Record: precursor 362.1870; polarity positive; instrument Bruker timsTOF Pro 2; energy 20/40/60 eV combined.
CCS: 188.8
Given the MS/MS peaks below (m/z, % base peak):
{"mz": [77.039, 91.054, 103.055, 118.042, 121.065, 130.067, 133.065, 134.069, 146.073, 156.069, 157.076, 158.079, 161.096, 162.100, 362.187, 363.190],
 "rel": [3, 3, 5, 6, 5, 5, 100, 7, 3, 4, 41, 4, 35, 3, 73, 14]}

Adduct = [M+H]+
Formula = C22H23N3O2
Smiles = COc1ccc(C2(C(=O)NCc3nccn3-c3ccccc3)CCC2)cc1
